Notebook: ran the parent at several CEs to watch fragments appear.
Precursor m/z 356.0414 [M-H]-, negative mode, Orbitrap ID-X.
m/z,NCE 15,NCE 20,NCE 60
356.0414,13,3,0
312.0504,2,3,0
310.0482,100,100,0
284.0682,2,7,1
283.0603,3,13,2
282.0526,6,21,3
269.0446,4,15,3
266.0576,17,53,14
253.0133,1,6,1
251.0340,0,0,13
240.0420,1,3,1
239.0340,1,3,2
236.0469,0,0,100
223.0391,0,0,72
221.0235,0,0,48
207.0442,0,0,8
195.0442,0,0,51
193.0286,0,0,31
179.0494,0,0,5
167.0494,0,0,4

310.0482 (C17H10O6-) rules the low-energy spectrum, and 236.0469 (C15H8O3-) rules the high-energy one.
Question: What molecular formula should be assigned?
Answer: C17H11NO8
Question: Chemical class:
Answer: Phenanthrenes and derivatives
Question: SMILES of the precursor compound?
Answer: COc1cc(O)cc2c1cc([N+](=O)[O-])c1c(C(=O)O)cc3c(c12)OCO3
Question: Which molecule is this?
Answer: Aristolochic acid d
Question: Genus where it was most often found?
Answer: Aristolochia
